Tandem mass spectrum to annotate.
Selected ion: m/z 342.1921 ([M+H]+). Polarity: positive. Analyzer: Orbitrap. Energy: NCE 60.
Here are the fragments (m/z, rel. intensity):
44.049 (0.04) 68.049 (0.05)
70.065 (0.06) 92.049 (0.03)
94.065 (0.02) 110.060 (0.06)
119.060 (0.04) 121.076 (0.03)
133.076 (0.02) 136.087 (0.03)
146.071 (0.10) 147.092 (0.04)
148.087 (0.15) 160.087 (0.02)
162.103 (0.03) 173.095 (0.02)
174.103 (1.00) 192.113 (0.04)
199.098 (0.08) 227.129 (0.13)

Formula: C18H23N5O2
Groups: amide, aniline nitrogen
Smiles: Cc1noc(C)c1CC(=O)N(C)C1CN(c2cc3c(nn2)CCC3)C1
